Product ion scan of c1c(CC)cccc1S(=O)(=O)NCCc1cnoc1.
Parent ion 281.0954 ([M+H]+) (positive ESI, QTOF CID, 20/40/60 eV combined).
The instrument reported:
# High [>30%]
77.0396	79.0553	103.0549	105.0706	111.0561	112.0637
# Mid [5-30%]
83.0615	95.0611	169.0326	281.0964
# Low [<5%]
133.0767
CCS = 168.2
